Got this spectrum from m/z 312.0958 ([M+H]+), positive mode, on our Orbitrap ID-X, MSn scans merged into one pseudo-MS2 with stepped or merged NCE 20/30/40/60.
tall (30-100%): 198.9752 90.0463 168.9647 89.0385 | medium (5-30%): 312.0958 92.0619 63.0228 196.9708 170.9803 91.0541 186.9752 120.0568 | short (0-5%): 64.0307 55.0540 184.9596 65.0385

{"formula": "C15H22BrNO", "rdbe": "5", "smiles": "COc1ccc(Br)cc1CNC1CCCCC1C"}
